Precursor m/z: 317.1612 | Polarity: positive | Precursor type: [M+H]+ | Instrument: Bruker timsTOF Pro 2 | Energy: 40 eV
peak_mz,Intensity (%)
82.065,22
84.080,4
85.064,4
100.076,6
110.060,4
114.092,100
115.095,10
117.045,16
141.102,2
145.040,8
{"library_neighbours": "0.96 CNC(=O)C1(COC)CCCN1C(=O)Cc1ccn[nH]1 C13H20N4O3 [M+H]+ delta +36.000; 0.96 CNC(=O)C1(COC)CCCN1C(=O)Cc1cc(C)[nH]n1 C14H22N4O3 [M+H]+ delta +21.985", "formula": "C16H20N4O3", "fragments": "145.040 C8H5N2O+; 117.045 C7H5N2+; 114.092 C6H12NO+; 100.076 C5H10NO+; 82.065 C5H8N+", "smiles": "CNC(=O)C1(COC)CCCN1C(=O)Cc1ccc(C#N)nc1"}
